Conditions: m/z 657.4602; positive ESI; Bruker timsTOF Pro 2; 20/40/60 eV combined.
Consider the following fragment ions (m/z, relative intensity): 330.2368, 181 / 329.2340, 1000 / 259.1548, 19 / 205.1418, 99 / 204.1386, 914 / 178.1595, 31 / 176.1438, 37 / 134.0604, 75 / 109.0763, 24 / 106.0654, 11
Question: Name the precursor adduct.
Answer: [2M+H]+
Question: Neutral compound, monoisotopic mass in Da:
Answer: 328.2263
Question: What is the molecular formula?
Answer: C19H28N4O
Question: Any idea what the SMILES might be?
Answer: Cc1c(NCC(C)(C)C)cccc1C(=O)NCCc1cnn(C)c1
Question: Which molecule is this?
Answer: 3-[(2,2-dimethylpropyl)amino]-2-methyl-N-[2-(1-methyl-1H-pyrazol-4-yl)ethyl]benzamide
